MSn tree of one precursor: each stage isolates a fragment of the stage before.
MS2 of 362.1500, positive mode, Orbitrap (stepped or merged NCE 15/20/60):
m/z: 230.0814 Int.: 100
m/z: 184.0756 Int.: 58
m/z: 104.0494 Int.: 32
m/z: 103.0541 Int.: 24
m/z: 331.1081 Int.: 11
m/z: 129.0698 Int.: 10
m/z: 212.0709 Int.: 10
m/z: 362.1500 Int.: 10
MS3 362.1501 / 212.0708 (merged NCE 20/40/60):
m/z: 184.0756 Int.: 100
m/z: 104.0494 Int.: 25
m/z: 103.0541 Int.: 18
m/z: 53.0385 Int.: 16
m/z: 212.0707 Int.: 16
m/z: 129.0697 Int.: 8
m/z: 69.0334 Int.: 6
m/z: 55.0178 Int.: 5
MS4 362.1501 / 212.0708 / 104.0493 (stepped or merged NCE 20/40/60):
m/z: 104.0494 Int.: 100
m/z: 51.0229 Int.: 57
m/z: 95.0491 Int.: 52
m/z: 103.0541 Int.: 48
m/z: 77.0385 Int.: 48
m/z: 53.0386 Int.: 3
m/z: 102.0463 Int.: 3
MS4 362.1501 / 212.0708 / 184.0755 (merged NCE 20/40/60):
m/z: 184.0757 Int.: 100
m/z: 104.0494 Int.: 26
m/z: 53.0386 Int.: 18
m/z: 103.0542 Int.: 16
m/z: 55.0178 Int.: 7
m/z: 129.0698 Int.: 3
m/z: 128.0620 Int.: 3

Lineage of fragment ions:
C21H20N3O3+, minus C8H10N2O gives C13H10NO2+, minus C6H4O2 gives C7H6N+
C21H20N3O3+, minus C8H10N2O gives C13H10NO2+, minus CO gives C12H10NO+
ADDUCT: [M+H]+
FORMULA: C21H19N3O3
SMILES: CNC(=O)c1cccc(NC(=O)c2nc(-c3ccccc3)oc2C2CC2)c1
